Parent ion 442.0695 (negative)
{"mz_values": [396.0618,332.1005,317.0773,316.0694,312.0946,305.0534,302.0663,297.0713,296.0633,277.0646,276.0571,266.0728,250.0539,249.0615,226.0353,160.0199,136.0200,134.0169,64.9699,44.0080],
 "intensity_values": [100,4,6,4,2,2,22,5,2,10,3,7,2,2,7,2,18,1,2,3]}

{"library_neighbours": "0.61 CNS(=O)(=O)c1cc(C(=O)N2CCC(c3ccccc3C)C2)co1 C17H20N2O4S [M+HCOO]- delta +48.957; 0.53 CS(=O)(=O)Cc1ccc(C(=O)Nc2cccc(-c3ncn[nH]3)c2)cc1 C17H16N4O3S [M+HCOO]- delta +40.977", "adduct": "[M+HCOO]-", "neutral_mass": "397.0708", "candidate_formulas": "C17H14F3N3O3S (+1.3 ppm), C12H22Cl2FNO8 (+1.6 ppm), C11H22ClFNO9P (+2.1 ppm), C11H15F3N7O2PS (+3.9 ppm), C11H16F5N3O5S (-4.5 ppm); 98 CHNOPSFCl formulas within 5 ppm", "formula": "C17H14F3N3O3S", "precursor_ion": "C18H15F3N3O5S-", "rdbe": "11", "class": "Pyrazoles", "smiles": "COc1ccc(-c2cc(C(F)F)nn2-c2ccc(S(N)(=O)=O)cc2)cc1F", "name": "Deracoxib", "instrument": "Orbitrap ID-X, MSn scans merged into one pseudo-MS2", "collision_energy": "NCE 15/20/40/60 merged"}
